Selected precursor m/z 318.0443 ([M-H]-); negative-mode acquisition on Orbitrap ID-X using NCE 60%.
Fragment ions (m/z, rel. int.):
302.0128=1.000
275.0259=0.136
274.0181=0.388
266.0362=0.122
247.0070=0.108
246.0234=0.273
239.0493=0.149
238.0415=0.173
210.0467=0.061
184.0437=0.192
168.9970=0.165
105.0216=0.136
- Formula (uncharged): C15H11ClFN3O2
- Groups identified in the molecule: phenol; methoxy; aniline nitrogen; benzene ring; pyrimidine; aryl fluoride; aryl chloride
- Can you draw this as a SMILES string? COc1cc2ncnc(Nc3ccc(F)c(Cl)c3)c2cc1O
